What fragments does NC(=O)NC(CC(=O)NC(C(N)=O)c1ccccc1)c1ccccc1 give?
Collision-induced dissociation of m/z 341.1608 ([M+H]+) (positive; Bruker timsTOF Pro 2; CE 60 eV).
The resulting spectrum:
+ below 5%: m/z 134.0608 [C8H8NO+]
++ 5-30%: m/z 77.0388 [C6H5+] 103.0545 [C8H7+] 131.0502 [C9H7O+] 132.0453 [C8H6NO+]
+++ above 30% of base peak: m/z 79.0544 [C6H7+] 106.0656 [C7H8N+]
